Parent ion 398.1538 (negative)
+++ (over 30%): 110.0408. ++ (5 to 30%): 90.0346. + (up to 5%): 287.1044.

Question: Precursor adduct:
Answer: [M-H]-
Question: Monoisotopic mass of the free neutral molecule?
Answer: 399.1608
Question: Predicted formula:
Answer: C22H18FN7
Question: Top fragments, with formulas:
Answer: 287.1044 C16H11N6-, 110.0408 C6H5FN-, 90.0346 C6H4N-
Question: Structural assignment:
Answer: Cc1cccc(-c2[nH]c(CNc3ccccc3F)nc2-c2ccc3ncnn3c2)n1
Question: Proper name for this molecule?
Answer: vactosertib
Question: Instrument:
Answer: Orbitrap ID-X
Question: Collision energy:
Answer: NCE 60
